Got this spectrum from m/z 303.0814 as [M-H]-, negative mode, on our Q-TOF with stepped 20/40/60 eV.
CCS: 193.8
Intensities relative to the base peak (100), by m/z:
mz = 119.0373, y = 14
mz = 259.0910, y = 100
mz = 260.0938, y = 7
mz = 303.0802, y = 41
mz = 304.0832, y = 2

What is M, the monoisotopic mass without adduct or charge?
304.0882
Formulas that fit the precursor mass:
C8H16N8OS2 (-0.6 ppm), C15H14ClFN4 (-1.4 ppm), C15H16N2O3S (+1.7 ppm), C10H16F4N2O2S (+6.0 ppm), C9H16ClF3N4O2 (-8.9 ppm); 59 CHNOPSFCl formulas within 10 ppm
Which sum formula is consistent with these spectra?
C15H16N2O3S
Identify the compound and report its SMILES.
CCC(C)(NC(=O)c1ccc(C(=O)O)cc1)c1nccs1
Identify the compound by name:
4-{[2-(1,3-thiazol-2-yl)butan-2-yl]carbamoyl}benzoic acid
